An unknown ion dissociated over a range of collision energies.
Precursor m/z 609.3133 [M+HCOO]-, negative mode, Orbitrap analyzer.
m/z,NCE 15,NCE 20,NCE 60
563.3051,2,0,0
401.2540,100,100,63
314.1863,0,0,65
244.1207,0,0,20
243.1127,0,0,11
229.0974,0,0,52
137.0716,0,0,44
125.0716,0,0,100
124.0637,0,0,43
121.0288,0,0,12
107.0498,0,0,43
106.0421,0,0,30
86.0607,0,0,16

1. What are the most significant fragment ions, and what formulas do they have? 314.1863 C18H24N3O2-; 243.1127 C14H15N2O2-; 137.0716 C7H9N2O-; 125.0716 C6H9N2O-; 124.0637 C6H8N2O-; 107.0498 C7H7O-; 86.0607 C4H8NO-
2. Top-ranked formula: C28H44N4O8
3. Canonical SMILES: Cc1cc(OCCCNCC(C)(C)C(N)=O)ccc1Cc1c(OC2OC(CO)C(O)C(O)C2O)n[nH]c1C(C)C
4. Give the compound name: Mizagliflozin
